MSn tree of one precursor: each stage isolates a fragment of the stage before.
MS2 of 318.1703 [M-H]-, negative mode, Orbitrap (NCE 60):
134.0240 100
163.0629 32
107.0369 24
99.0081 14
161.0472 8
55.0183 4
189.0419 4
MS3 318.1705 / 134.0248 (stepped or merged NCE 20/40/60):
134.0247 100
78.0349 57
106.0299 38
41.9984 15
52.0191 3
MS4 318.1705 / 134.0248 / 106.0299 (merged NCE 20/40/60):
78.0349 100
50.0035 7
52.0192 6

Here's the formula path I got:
C18H24NO4-, minus C11H20O2 gives C7H4NO2-, minus CO gives C6H4NO-
Which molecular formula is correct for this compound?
C18H25NO4
Best-matching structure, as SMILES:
O=C(O)CCC(=O)Nc1ccc(OCCC2CCCCC2)cc1
